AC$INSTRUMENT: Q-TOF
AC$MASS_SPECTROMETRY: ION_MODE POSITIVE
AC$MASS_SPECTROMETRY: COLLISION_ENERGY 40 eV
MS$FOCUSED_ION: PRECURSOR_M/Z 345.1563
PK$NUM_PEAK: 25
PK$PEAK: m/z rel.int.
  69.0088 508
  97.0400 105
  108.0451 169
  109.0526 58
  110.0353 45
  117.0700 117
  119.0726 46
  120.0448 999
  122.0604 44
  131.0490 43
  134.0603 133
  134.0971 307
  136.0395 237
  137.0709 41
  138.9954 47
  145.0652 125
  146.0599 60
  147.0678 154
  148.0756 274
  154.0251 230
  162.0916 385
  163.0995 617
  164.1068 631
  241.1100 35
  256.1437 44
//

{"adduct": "[M+H]+", "candidate_formulas": "C17H20N4O4 (+1.7 ppm), C14H24ClF3N2O2 (+3.4 ppm), C17H25FO4S (+9.5 ppm), C14H21F5N2O2 (-9.6 ppm); 61 CHNOPSFCl formulas within 10 ppm", "formula": "C17H20N4O4", "smiles": "CCn1nc(C)c([N+](=O)[O-])c1C(=O)N1CC(C)(C)Oc2ccccc21"}
